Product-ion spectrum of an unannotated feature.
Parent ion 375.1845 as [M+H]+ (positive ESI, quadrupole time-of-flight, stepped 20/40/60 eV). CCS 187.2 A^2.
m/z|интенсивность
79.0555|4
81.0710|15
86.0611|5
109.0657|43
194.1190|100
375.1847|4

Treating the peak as [M+H]+ leaves a neutral of 375.1845 - 1.0073 = 374.1772 Da.
A 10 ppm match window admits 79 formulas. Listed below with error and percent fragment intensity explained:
C11H22N10O5 -0.6 ppm, 100%
C19H26N4O2S -1.1 ppm, 100%
C21H27ClN2O2 +3.0 ppm, 100%
Product-ion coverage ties C21H27ClN2O2 with C11H22N10O5; formula assigned as C21H27ClN2O2 (+3.0 ppm, RDBE 9).
Explained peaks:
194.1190 C11H16NO2+, loss of C10H12ClN
109.0657 C7H9O+, loss of C14H19ClN2O
86.0611 C4H8NO+, loss of C17H20ClNO
81.0710 C6H9+, loss of C15H19ClN2O2
79.0555 C6H7+, loss of C15H21ClN2O2
Substructures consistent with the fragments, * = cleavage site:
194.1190 *C(=O)C1CCCCC1N1CCCC1=O
109.0657 *C(=O)C1CCCCC1*
86.0611 *N1CCCC1=O
81.0710 *C1CCCCC1*
Assigned: rac-1-[(1R,2S)-2-{3-[(2-chlorophenyl)methyl]azetidine-1-carbonyl}cyclohexyl]pyrrolidin-2-one / C21H27ClN2O2 / O=C(C1CCCCC1N1CCCC1=O)N1CC(Cc2ccccc2Cl)C1
